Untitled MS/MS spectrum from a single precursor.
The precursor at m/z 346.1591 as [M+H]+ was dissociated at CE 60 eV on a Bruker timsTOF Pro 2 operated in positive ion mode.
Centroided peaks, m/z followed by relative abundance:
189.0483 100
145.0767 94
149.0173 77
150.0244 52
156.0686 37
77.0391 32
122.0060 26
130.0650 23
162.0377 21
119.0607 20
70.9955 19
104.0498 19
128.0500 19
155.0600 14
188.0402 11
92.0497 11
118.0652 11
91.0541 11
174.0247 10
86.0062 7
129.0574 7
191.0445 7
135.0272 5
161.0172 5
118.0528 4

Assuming [M+H]+, what neutral mass results? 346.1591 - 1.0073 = 345.1518 Da.
59 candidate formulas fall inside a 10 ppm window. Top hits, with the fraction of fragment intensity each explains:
C15H24FN3O3S -1.2 ppm, 74%
C18H23N3O2S +2.1 ppm, 99%
C10H19N9O5 +2.6 ppm, 72%
C15H21F2N3O4 +5.2 ppm, 84%
C11H20FN9OS +6.6 ppm, 97%
Tied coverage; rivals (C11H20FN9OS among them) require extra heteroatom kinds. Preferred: C18H23N3O2S, +2.1 ppm, RDBE 9.
Annotated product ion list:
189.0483 C10H9N2S+, loss of C8H15NO2
162.0377 C9H8NS+, loss of C9H16N2O2
150.0244 C7H6N2S+, loss of C11H18NO2
149.0173 C7H5N2S+, loss of C11H19NO2
122.0060 C6H4NS+, loss of C12H20N2O2
104.0498 C7H6N+, loss of C11H18N2O2S
77.0391 C6H5+, loss of C12H19N3O2S; phenyl
Substructures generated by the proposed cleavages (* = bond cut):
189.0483 *Cc1csc(Nc2ccccc2)n1
77.0391 *c1ccccc1
Hence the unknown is CC1CC(C(=O)O)CC(C)N1Cc1csc(Nc2ccccc2)n1, corresponding to C18H23N3O2S.
